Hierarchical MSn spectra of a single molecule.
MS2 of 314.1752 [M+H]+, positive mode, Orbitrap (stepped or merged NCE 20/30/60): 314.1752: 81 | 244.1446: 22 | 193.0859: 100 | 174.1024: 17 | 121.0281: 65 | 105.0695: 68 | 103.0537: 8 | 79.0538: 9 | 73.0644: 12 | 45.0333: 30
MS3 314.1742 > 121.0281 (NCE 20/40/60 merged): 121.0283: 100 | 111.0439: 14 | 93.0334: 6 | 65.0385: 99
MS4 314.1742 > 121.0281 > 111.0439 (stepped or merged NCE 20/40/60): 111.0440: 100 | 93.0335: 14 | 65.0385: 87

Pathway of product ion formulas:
C19H24NO3+ -(C12H19NO)-> C7H5O2+
Composition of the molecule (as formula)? C19H23NO3. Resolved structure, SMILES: CCOCCOc1ccc(C(=O)NCCc2ccccc2)cc1.
